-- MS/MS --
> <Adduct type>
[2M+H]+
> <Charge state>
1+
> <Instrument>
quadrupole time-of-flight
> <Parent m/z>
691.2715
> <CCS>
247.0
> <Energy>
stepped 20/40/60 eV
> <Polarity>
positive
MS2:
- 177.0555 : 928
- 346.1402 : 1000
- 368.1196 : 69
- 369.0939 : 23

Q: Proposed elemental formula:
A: C17H19N3O5
Q: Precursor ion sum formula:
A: C34H39N6O10+
Q: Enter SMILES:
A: C1(NC(=O)c2cccc3c2OCCCO3)COCC1Oc1cn[nH]c1
